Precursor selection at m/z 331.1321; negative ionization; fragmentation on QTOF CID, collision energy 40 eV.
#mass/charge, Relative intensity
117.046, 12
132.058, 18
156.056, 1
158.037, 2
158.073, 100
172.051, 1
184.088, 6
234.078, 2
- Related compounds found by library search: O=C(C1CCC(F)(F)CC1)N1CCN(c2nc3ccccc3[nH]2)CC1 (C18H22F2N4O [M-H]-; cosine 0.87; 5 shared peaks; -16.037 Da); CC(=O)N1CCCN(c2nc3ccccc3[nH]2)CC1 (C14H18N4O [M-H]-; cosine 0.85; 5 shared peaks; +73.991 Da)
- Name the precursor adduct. [M-H]-
- Formula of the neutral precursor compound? C18H16N6O
- Annotation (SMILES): N#Cc1ccc(C(=O)N2CCN(c3nc4ccccc4[nH]3)CC2)nc1
